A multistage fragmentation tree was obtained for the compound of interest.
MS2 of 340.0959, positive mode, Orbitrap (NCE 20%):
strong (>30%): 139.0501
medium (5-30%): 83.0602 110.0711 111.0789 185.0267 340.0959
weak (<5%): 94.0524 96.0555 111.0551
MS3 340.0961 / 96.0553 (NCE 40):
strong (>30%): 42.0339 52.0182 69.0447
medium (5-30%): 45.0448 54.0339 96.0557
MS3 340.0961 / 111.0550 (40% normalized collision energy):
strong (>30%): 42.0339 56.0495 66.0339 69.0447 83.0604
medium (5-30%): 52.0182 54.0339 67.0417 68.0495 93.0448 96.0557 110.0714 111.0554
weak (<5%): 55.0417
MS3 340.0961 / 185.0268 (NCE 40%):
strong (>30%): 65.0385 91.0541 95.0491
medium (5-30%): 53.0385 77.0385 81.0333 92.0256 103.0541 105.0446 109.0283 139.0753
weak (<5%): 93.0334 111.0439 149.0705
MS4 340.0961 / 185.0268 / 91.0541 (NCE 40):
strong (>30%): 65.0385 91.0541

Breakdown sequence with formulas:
C14H18N3O5S+, minus C10H12O5S gives C4H6N3+
C14H18N3O5S+, minus C9H11NO4S gives C5H7N2O+
C14H18N3O5S+, minus C6H9N3O2 gives C8H9O3S+, minus CH2O3S gives C7H7+
- Note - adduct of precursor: [M+H]+
- Elemental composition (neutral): C14H17N3O5S
- Canonical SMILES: CCOc1ccc(S(=O)(=O)NC(C(=O)O)c2cnn(C)c2)cc1
